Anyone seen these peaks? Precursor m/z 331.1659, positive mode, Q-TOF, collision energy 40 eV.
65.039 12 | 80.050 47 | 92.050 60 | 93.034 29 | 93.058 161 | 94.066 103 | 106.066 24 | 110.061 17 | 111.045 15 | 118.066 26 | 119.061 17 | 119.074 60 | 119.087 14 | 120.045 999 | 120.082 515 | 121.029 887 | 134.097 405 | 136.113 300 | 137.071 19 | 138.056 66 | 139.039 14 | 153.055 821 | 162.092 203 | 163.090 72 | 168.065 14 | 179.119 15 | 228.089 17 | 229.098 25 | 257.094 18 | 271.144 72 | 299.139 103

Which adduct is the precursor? [M+H]+
Exact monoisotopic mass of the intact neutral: 330.1580
What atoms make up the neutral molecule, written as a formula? C18H22N2O4
Fragmentation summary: 153.055 C8H9O3+, 134.097 C9H12N+, 121.029 C7H5O2+, 120.082 C8H10N+, 120.045 C7H6NO+
SMILES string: COC(=O)c1cc(CNC(=O)C(c2ccncc2)C(C)C)oc1C
